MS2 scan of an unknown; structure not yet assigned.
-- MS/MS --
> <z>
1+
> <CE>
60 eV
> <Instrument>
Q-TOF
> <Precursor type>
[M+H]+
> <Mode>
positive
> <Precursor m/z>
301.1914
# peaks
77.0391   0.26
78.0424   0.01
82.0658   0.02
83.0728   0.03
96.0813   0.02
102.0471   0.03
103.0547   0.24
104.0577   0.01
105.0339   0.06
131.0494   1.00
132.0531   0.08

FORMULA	C18H24N2O2
SMILES	c1ccc2oc(CNC3CCN(C4CCOC4)CC3)cc2c1
